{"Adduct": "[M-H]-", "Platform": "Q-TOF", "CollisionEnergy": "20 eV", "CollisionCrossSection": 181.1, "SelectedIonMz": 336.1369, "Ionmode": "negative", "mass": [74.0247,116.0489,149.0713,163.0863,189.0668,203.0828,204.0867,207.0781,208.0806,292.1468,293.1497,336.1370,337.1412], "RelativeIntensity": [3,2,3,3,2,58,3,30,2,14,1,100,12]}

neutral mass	337.1426
formula	C19H19N3O3
diagnostic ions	74.0247 = glycinate
rdbe	12
groups	carboxylic acid, amide, benzene ring, pyridine, indole
smiles	c12ccccc1[nH]cc2CC(NC(=O)CCc1ccccn1)C(=O)O
